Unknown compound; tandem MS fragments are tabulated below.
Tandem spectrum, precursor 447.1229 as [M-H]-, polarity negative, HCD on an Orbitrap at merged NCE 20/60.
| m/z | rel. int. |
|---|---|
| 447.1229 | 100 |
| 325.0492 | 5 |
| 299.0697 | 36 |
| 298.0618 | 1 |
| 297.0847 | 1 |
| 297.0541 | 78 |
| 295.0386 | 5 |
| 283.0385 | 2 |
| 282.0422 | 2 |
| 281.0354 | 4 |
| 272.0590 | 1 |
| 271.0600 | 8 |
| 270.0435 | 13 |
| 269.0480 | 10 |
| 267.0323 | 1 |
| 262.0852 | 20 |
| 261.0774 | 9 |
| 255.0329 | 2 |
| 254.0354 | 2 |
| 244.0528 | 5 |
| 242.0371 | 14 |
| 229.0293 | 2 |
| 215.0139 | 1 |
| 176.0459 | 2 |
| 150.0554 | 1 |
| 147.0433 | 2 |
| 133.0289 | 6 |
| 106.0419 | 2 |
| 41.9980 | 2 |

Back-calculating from [M-H]-, 447.1229 + 1.0073 yields a neutral mass of 448.1302 Da.
A 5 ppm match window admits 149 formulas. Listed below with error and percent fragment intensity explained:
C24H21ClN4O3 -0.1 ppm, 99%
C23H21N4O4P +0.3 ppm, 100%
C19H18F2N6O5 -1.1 ppm, 96%
C16H21N10O2PS -1.2 ppm, 99%
C16H25ClN6O5S +1.4 ppm, 97%
Although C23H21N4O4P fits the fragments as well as C24H21ClN4O3 does, the formula is C24H21ClN4O3 (-0.1 ppm, RDBE 16).
Key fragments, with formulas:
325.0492 C16H10ClN4O2-, loss of C8H10O
299.0697 C15H12ClN4O-, loss of C9H8O2
297.0541 C15H10ClN4O-, loss of C9H10O2
295.0386 C15H8ClN4O-, loss of C9H12O2
270.0435 C14H9ClN3O-, loss of C10H11NO2
269.0480 C15H10ClN2O-, loss of C9H10N2O2
261.0774 C15H9N4O-, loss of C9H11ClO2
Candidate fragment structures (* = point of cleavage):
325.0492 *C(=O)N1CCc2c(nc3cc(-c4ccccc4Cl)[nH]n3c2=O)C1
299.0697 *N1CCc2c(nc3cc(-c4ccccc4Cl)[nH]n3c2=O)C1
297.0541 *N1CCc2c(nc3cc(-c4ccccc4Cl)[nH]n3c2=O)C1
261.0774 *c1ccccc1-c1cc2nc3c(c(=O)n2[nH]1)CCN(*)C3
Best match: COc1ccccc1CC(=O)N1CCc2c(nc3cc(-c4ccccc4Cl)[nH]n3c2=O)C1 [C24H21ClN4O3]
